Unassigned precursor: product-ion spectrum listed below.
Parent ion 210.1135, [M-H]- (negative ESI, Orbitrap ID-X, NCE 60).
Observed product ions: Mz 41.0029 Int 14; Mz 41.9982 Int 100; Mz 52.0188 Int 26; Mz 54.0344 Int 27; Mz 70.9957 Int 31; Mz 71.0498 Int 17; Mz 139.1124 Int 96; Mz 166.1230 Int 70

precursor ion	C11H16NO3-
formula	C11H17NO3
rdbe	4
smiles	O=C(O)C1CN(C(=O)C2CCCCC2)C1
